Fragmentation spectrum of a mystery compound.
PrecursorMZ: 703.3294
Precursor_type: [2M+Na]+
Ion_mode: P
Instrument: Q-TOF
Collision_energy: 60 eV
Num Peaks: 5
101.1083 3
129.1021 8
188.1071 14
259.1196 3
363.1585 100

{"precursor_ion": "C38H42F2N8NaO2+", "formula": "C19H21FN4O", "rdbe": "11", "groups": "amide; benzene ring; indole; pyrrolidine; pyrazole; aryl fluoride", "smiles": "Cc1cnn(CC2CCCN2C(=O)Cc2c[nH]c3cc(F)ccc23)c1"}
